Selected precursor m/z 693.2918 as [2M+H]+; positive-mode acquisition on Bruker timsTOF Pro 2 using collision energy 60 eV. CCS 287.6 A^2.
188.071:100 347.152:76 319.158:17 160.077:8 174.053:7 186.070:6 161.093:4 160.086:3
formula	C20H18N4O2
smiles	CC1(C)C(=O)Nc2ccc(C(=O)Nc3ccc(-c4cc[nH]n4)cc3)cc21
